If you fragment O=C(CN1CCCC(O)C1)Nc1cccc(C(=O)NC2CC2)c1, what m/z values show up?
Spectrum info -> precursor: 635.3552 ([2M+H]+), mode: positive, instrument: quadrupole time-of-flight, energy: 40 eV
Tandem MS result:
ion at 318.1814, 999 | ion at 114.0917, 90 | ion at 300.1720, 67
Collision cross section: 251.4
